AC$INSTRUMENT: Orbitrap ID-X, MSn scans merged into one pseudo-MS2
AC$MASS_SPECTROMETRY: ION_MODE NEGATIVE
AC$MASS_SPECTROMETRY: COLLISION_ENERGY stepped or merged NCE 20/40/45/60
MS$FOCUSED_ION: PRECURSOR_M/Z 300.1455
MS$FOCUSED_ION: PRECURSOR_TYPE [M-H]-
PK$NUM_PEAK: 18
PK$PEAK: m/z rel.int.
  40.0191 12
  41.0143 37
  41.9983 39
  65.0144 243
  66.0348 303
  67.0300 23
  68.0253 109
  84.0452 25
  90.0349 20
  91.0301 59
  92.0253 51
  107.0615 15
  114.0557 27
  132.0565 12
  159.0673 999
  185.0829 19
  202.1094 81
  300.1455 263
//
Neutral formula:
C15H19N5O2
Which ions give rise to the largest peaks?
202.1094 C10H12N5-, 159.0673 C8H7N4-, 91.0301 C5H3N2-, 66.0348 C4H4N-, 65.0144 C3HN2-
Diagnostic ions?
41.9983 = cyanate
Suggested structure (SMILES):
O=C(NCCNc1cc(-n2cccc2)ncn1)C1CCCO1
